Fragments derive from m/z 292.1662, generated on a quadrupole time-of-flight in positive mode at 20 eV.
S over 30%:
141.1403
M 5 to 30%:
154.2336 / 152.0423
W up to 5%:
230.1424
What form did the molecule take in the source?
[M+H]+
Formula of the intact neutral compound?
C15H21N3O3
Structure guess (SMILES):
C1CC2(CCC1NC(=O)c1c[nH]c(=O)cc1OC)CC2N
